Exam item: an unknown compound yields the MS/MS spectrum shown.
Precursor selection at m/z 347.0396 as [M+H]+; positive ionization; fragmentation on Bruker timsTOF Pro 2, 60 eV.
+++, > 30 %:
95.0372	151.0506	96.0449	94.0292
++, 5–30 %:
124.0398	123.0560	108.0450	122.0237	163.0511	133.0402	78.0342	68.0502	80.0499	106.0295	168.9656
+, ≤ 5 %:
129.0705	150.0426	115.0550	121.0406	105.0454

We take [M+H]+, so the intact neutral weighs 347.0396 - 1.0073 = 346.0323 Da.
Allowing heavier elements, C16H15BrN2O2 fits at +1.8 ppm (RDBE 10).
My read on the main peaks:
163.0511 C8H7N2O2+, loss of C8H9Br
151.0506 C7H7N2O2+, loss of C9H9Br
124.0398 C6H6NO2+, loss of C10H10BrN
123.0560 C6H7N2O+, loss of C10H9BrO
122.0237 C6H4NO2+, loss of C10H12BrN
108.0450 C6H6NO+, loss of C10H10BrNO
96.0449 C5H6NO+, loss of C11H10BrNO
95.0372 C5H5NO+, loss of C11H11BrNO
94.0292 C5H4NO+, loss of C11H12BrNO
Q: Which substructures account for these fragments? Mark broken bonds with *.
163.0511 *CN(C*)C(=O)c1cncc(O)c1
124.0398 *C(=O)c1cncc(O)c1
122.0237 *C(=O)c1cncc(O)c1
108.0450 *C(=O)c1cncc(*)c1
Conclusion: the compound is O=C(c1cncc(O)c1)N1CC(Cc2ccc(Br)cc2)C1, formula C16H15BrN2O2.
